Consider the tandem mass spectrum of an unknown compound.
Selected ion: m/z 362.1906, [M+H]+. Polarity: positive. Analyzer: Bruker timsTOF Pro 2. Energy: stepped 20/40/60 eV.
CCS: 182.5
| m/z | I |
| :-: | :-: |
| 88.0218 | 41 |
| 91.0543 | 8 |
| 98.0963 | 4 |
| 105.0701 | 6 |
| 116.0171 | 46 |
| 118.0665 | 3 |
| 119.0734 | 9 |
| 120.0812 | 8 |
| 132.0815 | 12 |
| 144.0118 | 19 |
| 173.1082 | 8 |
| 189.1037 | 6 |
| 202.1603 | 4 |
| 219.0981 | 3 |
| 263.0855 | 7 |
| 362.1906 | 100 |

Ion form [M+H]+; neutral M computed as 362.1906 - 1.0073 = 361.1833.
We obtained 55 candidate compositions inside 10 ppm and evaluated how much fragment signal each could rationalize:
C16H28FN3O3S -0.6 ppm, 92%
C17H32NO3PS -2.0 ppm, 96%
C18H32ClNO2S -2.5 ppm, 86%
C19H27N3O2S +2.6 ppm, 100%
C12H24FN9OS +6.8 ppm, 89%
Of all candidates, C19H27N3O2S explains the product ions best (+2.6 ppm, RDBE 8).
Observed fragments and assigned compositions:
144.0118 C5H6NO2S+, loss of C14H22N2
132.0815 C9H10N+, loss of C10H18N2O2S
119.0734 C8H9N+, loss of C11H19N2O2S
116.0171 C4H6NOS+, loss of C15H22N2O
88.0218 C3H6NS+, loss of C16H22N2O2
Fragment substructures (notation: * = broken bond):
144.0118 *C(=O)CN1CSCC1=O
119.0734 *Cc1ccc(CN*)cc1
116.0171 *CN1CSCC1=O
The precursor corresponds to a C19H27N3O2S species with structure CC1CCN(Cc2ccc(CNC(=O)CN3CSCC3=O)cc2)CC1.
